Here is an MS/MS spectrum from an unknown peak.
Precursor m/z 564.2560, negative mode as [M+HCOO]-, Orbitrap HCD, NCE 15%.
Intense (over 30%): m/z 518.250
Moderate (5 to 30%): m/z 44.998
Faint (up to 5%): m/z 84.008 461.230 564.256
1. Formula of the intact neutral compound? C27H33N7O4
2. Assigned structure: CNC(=O)Nc1ccc(-c2nc(N3CC4CCC(C3)O4)c3cnn(C4CCC5(CC4)OCCO5)c3n2)cc1
